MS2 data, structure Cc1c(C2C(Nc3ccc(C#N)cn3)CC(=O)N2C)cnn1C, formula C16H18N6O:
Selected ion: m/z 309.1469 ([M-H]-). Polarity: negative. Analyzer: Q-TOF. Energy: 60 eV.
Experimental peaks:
91.0304:999 118.0415:964 170.0384:122
